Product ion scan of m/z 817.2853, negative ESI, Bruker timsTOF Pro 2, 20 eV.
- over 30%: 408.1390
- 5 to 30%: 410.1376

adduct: [2M-H]-
neutral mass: 409.1460
formula: C22H23N3O3S
precursor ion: C44H45N6O6S2-
fragments: 408.1390 C22H22N3O3S-
